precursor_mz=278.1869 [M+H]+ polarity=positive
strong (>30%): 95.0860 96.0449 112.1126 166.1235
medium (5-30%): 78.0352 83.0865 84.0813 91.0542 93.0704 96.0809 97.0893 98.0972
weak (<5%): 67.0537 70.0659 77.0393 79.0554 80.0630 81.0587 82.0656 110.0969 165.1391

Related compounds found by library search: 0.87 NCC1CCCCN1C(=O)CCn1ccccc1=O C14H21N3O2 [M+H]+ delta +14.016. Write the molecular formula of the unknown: C15H23N3O2. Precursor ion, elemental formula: C15H24N3O2+. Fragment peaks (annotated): 166.1235 C10H16NO+; 112.1126 C7H14N+; 96.0449 C5H6NO+; 95.0860 C7H11+; 78.0352 C5H4N+. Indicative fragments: 84.0813 = tetrahydropyridinium (piperidine type). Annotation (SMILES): CC1CCCN(C(=O)CCn2ccccc2=O)C1CN. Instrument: Bruker timsTOF Pro 2. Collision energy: 60 eV. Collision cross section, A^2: 159.9.
